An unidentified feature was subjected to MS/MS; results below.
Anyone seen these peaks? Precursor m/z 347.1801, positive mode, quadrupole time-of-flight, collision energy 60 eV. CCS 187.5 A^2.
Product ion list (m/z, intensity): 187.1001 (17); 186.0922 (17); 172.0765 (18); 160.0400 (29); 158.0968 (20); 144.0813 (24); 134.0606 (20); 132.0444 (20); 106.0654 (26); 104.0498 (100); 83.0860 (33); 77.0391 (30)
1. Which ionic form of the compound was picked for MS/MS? [M+H]+
2. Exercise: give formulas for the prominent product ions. 104.0498 C7H6N+; 83.0860 C6H11+; 77.0391 C6H5+
3. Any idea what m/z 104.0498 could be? C7H6N+
4. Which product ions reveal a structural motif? 77.0391 = phenyl
5. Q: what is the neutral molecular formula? C19H26N2O2S
6. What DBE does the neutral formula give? 8
7. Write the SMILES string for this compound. C=CC(C)(CC)C(=O)Nc1cccc(C(=O)N2CCSCC2)c1C
